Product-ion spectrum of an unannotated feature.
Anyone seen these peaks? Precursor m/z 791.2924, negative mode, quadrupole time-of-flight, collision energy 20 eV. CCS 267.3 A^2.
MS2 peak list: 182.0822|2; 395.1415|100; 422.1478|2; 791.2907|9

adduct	[2M-H]-
neutral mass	396.1497
precursor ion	C38H43F4N4O10-
formula	C19H22F2N2O5
rdbe	9
groups	carboxylic acid; amide; lactam; benzene ring; aryl fluoride
smiles	O=C(O)CCN(C(=O)C1CC(=O)N(c2cc(F)cc(F)c2)C1)C1CCOCC1
